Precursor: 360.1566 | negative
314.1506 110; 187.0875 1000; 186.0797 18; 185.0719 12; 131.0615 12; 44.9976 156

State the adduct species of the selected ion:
[M+HCOO]-
Give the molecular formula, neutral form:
C17H21N3O3
Peak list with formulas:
314.1506 C17H20N3O3-, 187.0875 C11H11N2O-
Canonical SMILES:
O=C(NCC1CCCO1)Nc1cc2c3c(c1)CCN3C(=O)CC2
Instrument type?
Orbitrap ID-X, MSn scans merged into one pseudo-MS2
Which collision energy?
merged NCE 15/20/40/60
